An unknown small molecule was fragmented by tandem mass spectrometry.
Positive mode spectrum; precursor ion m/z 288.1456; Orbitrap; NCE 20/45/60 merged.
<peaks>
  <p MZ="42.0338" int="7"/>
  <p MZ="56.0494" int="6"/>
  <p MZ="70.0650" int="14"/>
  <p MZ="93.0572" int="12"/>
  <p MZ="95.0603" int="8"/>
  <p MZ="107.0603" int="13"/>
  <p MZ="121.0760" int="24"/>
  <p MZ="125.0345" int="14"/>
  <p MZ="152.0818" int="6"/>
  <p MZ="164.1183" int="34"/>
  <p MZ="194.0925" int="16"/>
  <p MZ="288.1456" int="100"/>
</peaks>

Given [M+H]+, one obtains M = 288.1456 - 1.0073 = 287.1383 Da.
9 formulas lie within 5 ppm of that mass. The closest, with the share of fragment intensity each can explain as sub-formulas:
C14H17N5O2 +0.3 ppm, 100%
C14H25NOS2 +2.0 ppm, 25%
C9H18ClN9 +3.3 ppm, 76%
C11H18FN5O3 -3.6 ppm, 100%
Candidate C14H17N5O2 preferred (+0.3 ppm, RDBE 9); candidates such as C11H18FN5O3 achieve the same coverage only with more heteroatom kinds.
Here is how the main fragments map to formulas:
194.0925 C9H12N3O2+, loss of C5H6N2
164.1183 C9H14N3+, loss of C5H4N2O2
125.0345 C5H5N2O2+, loss of C9H13N3
121.0760 C7H9N2+, loss of C7H9N3O2
107.0603 C6H7N2+, loss of C8H11N3O2
95.0603 C5H7N2+, loss of C9H11N3O2
70.0650 C4H8N+, loss of C10H10N4O2
What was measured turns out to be Cn1c(C(=O)N2CCN(c3ccncc3)CC2)c[nH]c1=O, i.e. C14H17N5O2.
